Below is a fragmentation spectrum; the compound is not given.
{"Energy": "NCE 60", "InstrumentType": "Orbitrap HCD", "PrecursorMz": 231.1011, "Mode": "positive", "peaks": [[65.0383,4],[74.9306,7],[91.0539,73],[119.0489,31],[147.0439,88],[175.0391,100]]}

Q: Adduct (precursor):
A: [M+H]+
Q: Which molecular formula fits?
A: C14H14O3
Q: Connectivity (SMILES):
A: CC1(C)CCc2c(ccc3ccc(=O)oc23)O1
Q: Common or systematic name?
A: Dihydroseselin
